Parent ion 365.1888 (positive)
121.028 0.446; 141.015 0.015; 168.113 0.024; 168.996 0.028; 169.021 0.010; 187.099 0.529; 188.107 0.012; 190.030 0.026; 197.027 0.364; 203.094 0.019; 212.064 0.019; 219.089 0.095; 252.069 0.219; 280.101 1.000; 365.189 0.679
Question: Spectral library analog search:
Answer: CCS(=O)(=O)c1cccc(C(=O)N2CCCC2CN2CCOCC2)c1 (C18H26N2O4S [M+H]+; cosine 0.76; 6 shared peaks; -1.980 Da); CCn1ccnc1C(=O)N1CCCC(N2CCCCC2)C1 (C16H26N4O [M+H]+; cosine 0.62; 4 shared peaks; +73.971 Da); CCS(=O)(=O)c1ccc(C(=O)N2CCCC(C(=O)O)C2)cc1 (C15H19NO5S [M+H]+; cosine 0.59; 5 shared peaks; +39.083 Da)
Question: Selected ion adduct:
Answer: [M+H]+
Question: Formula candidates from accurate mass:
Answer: C19H28N2O3S (-1.5 ppm), C13H27F3N2O6 (-1.6 ppm), C14H28F4N2O2S (+2.1 ppm); 28 CHNOPSFCl formulas within 5 ppm
Question: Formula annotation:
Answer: C19H28N2O3S
Question: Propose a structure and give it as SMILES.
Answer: CCS(=O)(=O)c1ccc(C(=O)N2CCCC2CN2CCCCC2)cc1
Question: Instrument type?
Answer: Orbitrap ID-X
Question: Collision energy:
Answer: stepped or merged NCE 20/45/60
